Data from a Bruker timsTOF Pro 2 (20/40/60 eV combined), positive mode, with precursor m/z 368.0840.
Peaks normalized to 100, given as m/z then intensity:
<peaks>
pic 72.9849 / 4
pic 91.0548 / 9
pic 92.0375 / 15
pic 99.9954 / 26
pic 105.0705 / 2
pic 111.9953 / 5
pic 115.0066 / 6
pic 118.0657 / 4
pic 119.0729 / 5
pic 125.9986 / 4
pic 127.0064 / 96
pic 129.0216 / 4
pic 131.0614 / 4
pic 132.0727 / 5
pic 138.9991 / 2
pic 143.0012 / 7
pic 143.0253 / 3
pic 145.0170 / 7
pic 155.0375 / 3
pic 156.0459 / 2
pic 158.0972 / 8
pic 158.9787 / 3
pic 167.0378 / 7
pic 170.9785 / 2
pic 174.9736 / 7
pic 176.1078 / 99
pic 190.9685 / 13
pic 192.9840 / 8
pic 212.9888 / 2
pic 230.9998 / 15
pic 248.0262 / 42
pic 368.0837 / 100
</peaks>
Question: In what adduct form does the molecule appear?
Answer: [M+H]+
Question: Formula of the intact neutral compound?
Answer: C16H18ClN3O3S
Question: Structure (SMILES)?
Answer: CC1CN(S(=O)(=O)c2cc(Cl)cnc2N)C(c2ccccc2)CO1
Question: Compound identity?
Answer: 5-chloro-3-[(2-methyl-5-phenylmorpholin-4-yl)sulfonyl]pyridin-2-amine
